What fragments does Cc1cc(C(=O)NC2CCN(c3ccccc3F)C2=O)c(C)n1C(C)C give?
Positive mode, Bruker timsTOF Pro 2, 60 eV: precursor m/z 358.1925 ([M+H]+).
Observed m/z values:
164.1075 94
122.0605 999
94.0657 93
CCS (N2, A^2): 192.0
